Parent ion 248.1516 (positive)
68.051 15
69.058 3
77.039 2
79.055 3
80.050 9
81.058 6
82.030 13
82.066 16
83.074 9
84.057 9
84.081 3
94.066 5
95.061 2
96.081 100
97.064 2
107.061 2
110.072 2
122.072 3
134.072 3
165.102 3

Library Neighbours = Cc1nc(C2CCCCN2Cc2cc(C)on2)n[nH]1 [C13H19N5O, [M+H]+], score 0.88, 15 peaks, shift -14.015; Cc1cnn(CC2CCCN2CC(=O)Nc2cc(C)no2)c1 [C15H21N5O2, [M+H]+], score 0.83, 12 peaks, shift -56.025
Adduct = [M+H]+
Neutral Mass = 247.1433
Candidate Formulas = C10H22N3O2P (-2.6 ppm), C12H17N5O (+4.1 ppm), C11H21NO5 (+9.5 ppm); 8 CHNOPSFCl formulas within 10 ppm
Formula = C12H17N5O
Smiles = Cc1nc(C2CCCCN2Cc2ccon2)n[nH]1
Name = 2-(5-methyl-1H-1,2,4-triazol-3-yl)-1-[(1,2-oxazol-3-yl)methyl]piperidine
Instrument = Bruker timsTOF Pro 2
Collision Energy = 60 eV
Ccs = 154.3
